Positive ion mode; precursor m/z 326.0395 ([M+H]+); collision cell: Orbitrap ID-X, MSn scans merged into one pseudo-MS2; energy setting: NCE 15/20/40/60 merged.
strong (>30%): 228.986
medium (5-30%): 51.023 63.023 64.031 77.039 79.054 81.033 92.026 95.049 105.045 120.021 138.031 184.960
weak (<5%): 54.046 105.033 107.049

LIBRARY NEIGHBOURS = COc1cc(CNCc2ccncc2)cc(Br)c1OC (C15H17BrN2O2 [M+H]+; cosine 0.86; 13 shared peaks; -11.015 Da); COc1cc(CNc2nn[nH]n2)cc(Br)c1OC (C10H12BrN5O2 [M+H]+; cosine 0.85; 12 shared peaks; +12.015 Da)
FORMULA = C14H16BrNO3
FRAGMENTS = 228.986 C9H10BrO2+; 95.049 C6H7O+; 77.039 C6H5+
GROUPS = methoxy; secondary amine; benzene ring; furan; aryl bromide
SMILES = COc1cc(CNCc2ccco2)cc(Br)c1OC
